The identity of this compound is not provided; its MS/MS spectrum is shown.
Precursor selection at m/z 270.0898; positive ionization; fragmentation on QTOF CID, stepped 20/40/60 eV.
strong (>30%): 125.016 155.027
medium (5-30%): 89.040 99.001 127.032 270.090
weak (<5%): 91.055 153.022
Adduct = [M+H]+
Neutral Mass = 269.0819
Precursor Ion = C13H17ClNO3+
Formula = C13H16ClNO3
Groups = carboxylic acid, methoxy, tertiary amine, benzene ring, pyrrolidine, aryl chloride
Smiles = COc1ccc(Cl)cc1CN1CCCC1C(=O)O
